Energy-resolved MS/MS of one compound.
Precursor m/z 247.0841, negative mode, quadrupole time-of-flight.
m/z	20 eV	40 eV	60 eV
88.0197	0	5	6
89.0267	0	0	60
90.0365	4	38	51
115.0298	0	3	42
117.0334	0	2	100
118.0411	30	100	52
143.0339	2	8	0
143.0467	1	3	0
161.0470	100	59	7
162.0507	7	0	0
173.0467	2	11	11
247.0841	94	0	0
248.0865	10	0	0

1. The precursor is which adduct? [M-H]-
2. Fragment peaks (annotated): 173.0467 C8H5N4O-, 161.0470 C7H5N4O-, 118.0411 C6H4N3-
3. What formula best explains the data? C11H12N4O3
4. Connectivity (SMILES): O=C(NCC(C)C(=O)O)c1ccc2[nH]nnc2c1
